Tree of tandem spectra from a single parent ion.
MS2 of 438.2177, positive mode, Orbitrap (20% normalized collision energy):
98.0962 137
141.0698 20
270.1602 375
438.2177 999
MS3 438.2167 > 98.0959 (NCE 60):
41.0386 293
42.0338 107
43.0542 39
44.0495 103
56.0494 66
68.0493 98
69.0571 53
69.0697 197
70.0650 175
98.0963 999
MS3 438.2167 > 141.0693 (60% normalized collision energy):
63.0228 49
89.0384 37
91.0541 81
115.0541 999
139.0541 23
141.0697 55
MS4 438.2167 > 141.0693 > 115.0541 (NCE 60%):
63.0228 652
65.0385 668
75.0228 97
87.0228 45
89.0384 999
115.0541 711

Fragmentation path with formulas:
C28H28N3O2+ -(C22H16N2O2)-> C6H12N+
C28H28N3O2+ -(C17H19N3O2)-> C11H9+ -(C2H2)-> C9H7+
{"adduct": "[M+H]+", "formula": "C28H27N3O2", "smiles": "O=C(Cc1cccc2ccccc12)N1CCC(Cn2nc(-c3ccccc3)ccc2=O)CC1"}
